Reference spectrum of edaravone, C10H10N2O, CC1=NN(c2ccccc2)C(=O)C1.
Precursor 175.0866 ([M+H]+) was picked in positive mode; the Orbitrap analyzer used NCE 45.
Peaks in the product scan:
42.0337 28
44.0494 75
54.0337 30
65.0384 100
79.0540 28
82.0285 26
82.0523 19
92.0493 48
93.0333 17
95.0489 20
104.0493 22
106.0649 77
117.0572 21
118.0650 27
130.0651 70
132.0682 30
133.0760 81
135.0553 29
147.0917 25
175.0869 76
